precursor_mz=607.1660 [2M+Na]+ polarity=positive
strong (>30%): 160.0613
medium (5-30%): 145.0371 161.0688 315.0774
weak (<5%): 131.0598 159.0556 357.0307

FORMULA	C14H16N2O3S
FRAGMENTS	315.0774 C14H16N2NaO3S+, 161.0688 C7H10N2NaO+, 145.0371 C6H6N2NaO+
SMILES	COc1ccc(C)nc1NS(=O)(=O)Cc1ccccc1
INSTRUMENT	Bruker timsTOF Pro 2
COLLISION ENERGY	60 eV
CCS	226.6
